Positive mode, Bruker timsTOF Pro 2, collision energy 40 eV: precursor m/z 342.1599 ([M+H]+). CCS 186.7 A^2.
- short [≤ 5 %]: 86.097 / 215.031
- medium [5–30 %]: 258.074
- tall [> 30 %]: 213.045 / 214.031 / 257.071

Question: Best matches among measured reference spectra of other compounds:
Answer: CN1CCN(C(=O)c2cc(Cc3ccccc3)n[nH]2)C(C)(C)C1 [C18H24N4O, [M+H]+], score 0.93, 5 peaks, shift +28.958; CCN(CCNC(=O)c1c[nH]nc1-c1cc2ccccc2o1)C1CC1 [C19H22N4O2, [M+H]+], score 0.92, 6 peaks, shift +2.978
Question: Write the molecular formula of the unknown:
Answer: C14H23N5O3S
Question: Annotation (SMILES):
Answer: CN1CCN(C(=O)c2cc3n(n2)CCN(C)S3(=O)=O)C(C)(C)C1
